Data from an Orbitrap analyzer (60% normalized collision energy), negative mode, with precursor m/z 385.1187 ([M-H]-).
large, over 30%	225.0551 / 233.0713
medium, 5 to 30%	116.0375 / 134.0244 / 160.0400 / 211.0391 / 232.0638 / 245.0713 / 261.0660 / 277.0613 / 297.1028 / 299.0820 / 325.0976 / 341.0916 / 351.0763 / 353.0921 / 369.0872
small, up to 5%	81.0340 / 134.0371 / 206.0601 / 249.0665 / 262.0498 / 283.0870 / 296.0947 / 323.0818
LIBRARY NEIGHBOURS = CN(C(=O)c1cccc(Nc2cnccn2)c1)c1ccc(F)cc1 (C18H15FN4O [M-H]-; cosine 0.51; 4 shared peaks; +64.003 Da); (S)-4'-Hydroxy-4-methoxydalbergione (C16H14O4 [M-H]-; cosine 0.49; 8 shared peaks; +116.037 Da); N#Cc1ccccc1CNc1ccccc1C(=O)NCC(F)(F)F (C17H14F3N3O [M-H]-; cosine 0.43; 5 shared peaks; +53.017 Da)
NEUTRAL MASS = 386.1267
FORMULA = C23H18N2O4
FRAGMENTS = 353.0921 C22H13N2O3-, 233.0713 C15H9N2O-, 232.0638 C15H8N2O-
NAME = (E)-2-(3,4-Dihydroxystyryl)-3-(2-methoxyphenyl)quinazolin-4(3H)-one
SMILES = COc1ccccc1-n1c(C=Cc2ccc(O)c(O)c2)nc2ccccc2c1=O
